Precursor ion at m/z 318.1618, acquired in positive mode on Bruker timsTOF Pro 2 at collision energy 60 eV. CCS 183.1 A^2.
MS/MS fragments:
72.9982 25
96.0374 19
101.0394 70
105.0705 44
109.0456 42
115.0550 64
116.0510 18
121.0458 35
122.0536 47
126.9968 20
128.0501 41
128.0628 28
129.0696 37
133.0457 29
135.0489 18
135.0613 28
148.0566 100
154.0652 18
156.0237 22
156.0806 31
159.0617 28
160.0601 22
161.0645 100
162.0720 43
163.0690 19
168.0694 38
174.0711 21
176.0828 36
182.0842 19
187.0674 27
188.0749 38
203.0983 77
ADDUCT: [M+H]+
NEUTRAL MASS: 317.1540
FORMULA: C17H20FN3O2
SMILES: Cc1cnn(-c2ccc(C(C)NC(=O)C3CCCO3)cc2F)c1
